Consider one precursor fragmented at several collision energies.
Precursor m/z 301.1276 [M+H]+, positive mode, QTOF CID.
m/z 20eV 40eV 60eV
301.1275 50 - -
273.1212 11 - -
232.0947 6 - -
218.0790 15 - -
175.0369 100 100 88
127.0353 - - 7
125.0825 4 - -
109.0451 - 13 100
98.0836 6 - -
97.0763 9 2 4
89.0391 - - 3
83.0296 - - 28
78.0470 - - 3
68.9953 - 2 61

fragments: 218.0790 C10H11F3NO+; 175.0369 C8H6F3O+; 68.9953 CF3+
formula: C13H15F3N4O
name: methyl[(1-methyl-1H-1,2,3-triazol-4-yl)methyl]{[4-(trifluoromethoxy)phenyl]methyl}amine
smiles: CN(Cc1ccc(OC(F)(F)F)cc1)Cc1cn(C)nn1
